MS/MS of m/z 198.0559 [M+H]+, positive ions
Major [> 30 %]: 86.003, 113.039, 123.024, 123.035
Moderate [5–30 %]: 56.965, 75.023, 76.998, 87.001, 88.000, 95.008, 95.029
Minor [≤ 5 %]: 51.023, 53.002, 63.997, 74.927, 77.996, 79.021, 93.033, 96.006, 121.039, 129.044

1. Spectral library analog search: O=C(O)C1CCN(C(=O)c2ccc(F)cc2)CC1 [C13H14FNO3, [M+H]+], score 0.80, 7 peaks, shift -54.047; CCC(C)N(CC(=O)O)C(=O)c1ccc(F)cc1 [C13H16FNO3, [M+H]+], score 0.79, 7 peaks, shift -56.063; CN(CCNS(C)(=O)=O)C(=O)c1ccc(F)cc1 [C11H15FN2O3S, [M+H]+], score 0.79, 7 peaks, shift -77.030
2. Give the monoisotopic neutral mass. 197.0488
3. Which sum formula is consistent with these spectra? C9H8FNO3
4. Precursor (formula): C9H9FNO3+
5. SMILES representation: O=C(O)CNC(=O)c1ccccc1F
6. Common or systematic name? 2-[(2-fluorophenyl)carbonylamino]acetic acid
7. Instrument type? Orbitrap ID-X
8. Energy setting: NCE 60%
